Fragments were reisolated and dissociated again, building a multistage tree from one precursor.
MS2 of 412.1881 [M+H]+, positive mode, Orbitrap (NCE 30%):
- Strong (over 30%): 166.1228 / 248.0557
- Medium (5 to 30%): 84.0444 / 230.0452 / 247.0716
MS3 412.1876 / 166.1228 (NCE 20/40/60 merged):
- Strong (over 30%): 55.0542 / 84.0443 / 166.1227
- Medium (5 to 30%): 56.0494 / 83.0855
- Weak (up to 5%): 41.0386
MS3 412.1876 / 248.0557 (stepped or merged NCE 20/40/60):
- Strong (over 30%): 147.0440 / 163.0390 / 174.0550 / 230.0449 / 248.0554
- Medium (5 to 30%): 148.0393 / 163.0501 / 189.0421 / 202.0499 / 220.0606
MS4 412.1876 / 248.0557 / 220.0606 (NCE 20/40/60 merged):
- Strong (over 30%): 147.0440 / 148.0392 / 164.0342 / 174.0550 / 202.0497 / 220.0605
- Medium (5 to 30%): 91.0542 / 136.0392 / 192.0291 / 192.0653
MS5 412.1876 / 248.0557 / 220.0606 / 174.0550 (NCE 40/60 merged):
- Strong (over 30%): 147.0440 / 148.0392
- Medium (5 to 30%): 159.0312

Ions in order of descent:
C22H26N3O5+, minus C12H10N2O4 gives C10H16NO+
Proposed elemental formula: C22H25N3O5
Structure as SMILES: C(=O)(NC1CC(=O)N(C2CCCCC2)C1)c1ncoc1-c1ccc2c(c1)OCCO2
